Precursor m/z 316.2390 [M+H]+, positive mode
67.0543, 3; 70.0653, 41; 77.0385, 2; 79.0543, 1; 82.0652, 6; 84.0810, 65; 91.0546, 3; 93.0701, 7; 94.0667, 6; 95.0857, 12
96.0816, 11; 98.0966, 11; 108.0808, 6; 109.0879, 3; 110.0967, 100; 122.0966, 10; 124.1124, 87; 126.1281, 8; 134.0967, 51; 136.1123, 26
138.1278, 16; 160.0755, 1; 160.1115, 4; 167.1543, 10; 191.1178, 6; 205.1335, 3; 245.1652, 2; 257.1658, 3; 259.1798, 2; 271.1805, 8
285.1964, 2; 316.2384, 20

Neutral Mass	315.2311
Formula	C19H29N3O
Diagnostic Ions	84.0810 = tetrahydropyridinium (piperidine type)
Rdbe	7
Smiles	CCc1cccc(NC(=O)CN2CCC3C(CCCN3C)C2)c1
Name	N-(3-ethylphenyl)-2-(1-methyl-decahydro-1,6-naphthyridin-6-yl)acetamide
Instrument	Bruker timsTOF Pro 2
Collision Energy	40 eV
Ccs	191.2
